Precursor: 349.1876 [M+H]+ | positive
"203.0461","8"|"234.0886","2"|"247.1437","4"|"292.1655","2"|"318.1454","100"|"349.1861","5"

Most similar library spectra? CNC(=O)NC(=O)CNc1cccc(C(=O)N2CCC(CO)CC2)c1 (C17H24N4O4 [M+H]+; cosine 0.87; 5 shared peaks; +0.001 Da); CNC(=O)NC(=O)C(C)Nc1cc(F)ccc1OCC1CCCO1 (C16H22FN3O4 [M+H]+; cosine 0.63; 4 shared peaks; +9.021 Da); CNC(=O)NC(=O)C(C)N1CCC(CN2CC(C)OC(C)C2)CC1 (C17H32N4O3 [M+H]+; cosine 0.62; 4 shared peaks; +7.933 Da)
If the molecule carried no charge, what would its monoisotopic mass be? 348.1798
Formulas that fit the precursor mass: C17H24N4O4 (+1.6 ppm), C12H24F4N4O3 (+5.4 ppm), C17H24F4N2O (-6.2 ppm); 39 CHNOPSFCl formulas within 10 ppm
Q: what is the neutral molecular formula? C17H24N4O4
Formula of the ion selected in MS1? C17H25N4O4+
Q: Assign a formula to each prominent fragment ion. 318.1454 C16H20N3O4+; 247.1437 C14H19N2O2+; 203.0461 C10H7N2O3+
Propose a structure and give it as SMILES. CNC(=O)NC(=O)CNc1cccc(C(=O)N2CCCC(CO)C2)c1
Instrument: Bruker timsTOF Pro 2
CE: 20 eV
CCS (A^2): 181.1
